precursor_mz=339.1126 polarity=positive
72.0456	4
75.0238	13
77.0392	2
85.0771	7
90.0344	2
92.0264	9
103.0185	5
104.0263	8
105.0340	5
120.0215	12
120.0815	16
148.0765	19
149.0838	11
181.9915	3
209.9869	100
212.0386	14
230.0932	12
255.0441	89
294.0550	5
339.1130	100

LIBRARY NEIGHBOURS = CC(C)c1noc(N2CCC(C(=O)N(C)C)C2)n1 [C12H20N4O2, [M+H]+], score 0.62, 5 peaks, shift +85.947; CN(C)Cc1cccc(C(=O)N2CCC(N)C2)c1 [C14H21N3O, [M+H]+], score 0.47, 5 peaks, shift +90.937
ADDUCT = [M+H]+
CANDIDATE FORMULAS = C14H18N4O4S (+1.3 ppm), C9H19ClN8O2S (+3.9 ppm), C12H20F5O3P (-5.0 ppm), C13H20ClF5O2 (-5.5 ppm); 81 CHNOPSFCl formulas within 10 ppm
FORMULA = C14H18N4O4S
DIAGNOSTIC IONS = 105.0340 = benzoyl, 77.0392 = phenyl
SMILES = CCCc1nnc(NS(=O)(=O)c2ccc(C(=O)N(C)C)cc2)o1
NAME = N,N-dimethyl-4-[(5-propyl-1,3,4-oxadiazol-2-yl)sulfamoyl]benzamide
INSTRUMENT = Bruker timsTOF Pro 2
COLLISION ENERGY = 20/40/60 eV combined
CCS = 189.6
